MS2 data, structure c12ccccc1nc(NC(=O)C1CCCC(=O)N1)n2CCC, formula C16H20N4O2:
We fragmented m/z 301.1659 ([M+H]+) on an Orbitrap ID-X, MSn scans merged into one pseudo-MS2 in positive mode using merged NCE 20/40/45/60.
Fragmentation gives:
176.1183 100 = C10H14N3+; 134.0712 73 = C7H8N3+; 301.1656 35 = C16H21N4O2+; 55.0178 27 = C3H3O+; 65.0385 21 = C5H5+; 92.0495 19; 98.0600 18 = C5H8NO+; 160.0504 6 = C8H6N3O+; 70.0650 5 = C4H8N+; 202.0974 5 = C11H12N3O+; 93.0573 5; 80.0494 4 = C5H6N+; 107.0604 4; 133.0636 3 = C7H7N3+; 41.0386 3 = C3H5+; 202.1337 3 = C12H16N3+
